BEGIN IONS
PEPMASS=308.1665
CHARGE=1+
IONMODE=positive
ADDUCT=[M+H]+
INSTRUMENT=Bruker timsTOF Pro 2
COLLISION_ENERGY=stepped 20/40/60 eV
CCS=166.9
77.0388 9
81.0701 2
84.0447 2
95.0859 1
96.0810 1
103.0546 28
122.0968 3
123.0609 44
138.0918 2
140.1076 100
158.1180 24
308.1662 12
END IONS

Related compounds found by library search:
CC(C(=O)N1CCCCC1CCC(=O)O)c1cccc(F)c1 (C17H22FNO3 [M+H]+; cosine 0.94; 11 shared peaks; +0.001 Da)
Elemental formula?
C17H22FNO3
Product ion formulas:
158.1180 C8H16NO2+; 140.1076 C8H14NO+; 123.0609 C8H8F+; 103.0546 C8H7+; 77.0388 C6H5+
Structure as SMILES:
CC(C(=O)N1CCCCC1CCC(=O)O)c1ccccc1F
Identified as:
3-{1-[2-(2-fluorophenyl)propanoyl]piperidin-2-yl}propanoic acid
